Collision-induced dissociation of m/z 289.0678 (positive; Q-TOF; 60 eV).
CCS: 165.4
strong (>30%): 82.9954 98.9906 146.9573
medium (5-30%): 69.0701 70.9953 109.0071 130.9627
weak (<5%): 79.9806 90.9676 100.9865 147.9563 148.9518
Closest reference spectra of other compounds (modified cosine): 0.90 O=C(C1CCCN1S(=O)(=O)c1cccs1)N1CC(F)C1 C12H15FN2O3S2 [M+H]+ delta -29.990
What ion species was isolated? [M+H]+
Formulas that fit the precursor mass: C11H16N2O3S2 (+1.0 ppm), C6H8F4N6O3 (+3.9 ppm), C14H7F3N4 (-6.1 ppm); 55 CHNOPSFCl formulas within 10 ppm
What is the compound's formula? C11H16N2O3S2
Formula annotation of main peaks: 146.9573 C4H3O2S2+; 130.9627 C4H3OS2+; 82.9954 C4H3S+; 79.9806 H2NO2S+; 69.0701 C5H9+
SMILES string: O=C(CNS(=O)(=O)c1cccs1)NC1CCCC1
